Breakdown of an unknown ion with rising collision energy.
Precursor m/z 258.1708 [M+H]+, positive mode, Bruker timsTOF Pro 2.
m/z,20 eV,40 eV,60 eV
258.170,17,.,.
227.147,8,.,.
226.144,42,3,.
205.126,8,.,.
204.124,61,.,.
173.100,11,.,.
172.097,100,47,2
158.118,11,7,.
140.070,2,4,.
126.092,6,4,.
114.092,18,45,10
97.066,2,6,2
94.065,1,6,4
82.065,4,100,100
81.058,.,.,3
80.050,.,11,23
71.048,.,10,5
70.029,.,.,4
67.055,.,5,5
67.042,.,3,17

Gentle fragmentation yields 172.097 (C8H14NO3+) as the main ion, while stronger fragmentation makes 82.065 (C5H8N+) the main ion.
Fragments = 226.144 C12H20NO3+, 204.124 C9H18NO4+, 172.097 C8H14NO3+, 158.118 C8H16NO2+, 114.092 C6H12NO+, 82.065 C5H8N+, 80.050 C5H6N+, 67.042 C4H5N+
Formula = C13H23NO4
Smiles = COCC1CC(OC)CN1C(=O)COCC1CC1
